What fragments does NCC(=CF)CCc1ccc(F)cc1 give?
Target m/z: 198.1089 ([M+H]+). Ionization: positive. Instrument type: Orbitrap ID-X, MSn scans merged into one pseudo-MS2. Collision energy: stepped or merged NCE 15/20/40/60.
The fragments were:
Peak m/z,height,assignment
74.0148,4,C6H2+
96.0367,9,C6H5F+
109.0447,17,C7H6F+
115.0541,10,
120.0368,18,
125.0383,4,C10H5+
126.0461,12,C10H6+
133.0447,13,
135.0603,9,
145.0448,3,C10H6F+
146.0525,92,C10H7F+
159.0605,4,
161.0762,100,C11H10F+
181.0824,43,C11H11F2+
198.1092,5,C11H14F2N+
